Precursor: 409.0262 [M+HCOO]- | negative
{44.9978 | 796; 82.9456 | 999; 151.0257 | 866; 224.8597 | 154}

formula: C12H20Cl4N2O2
precursor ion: C13H21Cl4N2O4-
fragments: 82.9456 CHCl2-
smiles: O=C(NCCCCCCCCNC(=O)C(Cl)Cl)C(Cl)Cl
instrument: Orbitrap ID-X
collision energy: NCE 60%
